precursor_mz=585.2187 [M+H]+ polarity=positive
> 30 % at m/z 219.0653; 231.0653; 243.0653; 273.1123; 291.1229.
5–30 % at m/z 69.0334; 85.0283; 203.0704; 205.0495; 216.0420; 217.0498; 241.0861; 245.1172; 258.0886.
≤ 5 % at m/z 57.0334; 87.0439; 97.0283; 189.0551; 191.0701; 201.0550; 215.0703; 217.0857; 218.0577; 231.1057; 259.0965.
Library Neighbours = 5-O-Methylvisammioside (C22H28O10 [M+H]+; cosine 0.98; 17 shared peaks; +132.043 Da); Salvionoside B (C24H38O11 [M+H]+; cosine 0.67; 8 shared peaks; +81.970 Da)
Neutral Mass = 584.2105
Formula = C27H36O14
Fragments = 291.1229 C16H19O5+, 273.1123 C16H17O4+, 231.0653 C13H11O4+
Class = Organoheterocyclic compounds / Benzopyrans
Smiles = COc1c2c(cc3oc(C)cc(=O)c13)OC(C(C)(C)OC1OC(COC3OCC(O)(CO)C3O)C(O)C(O)C1O)C2
Instrument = Orbitrap ID-X
Collision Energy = NCE 60
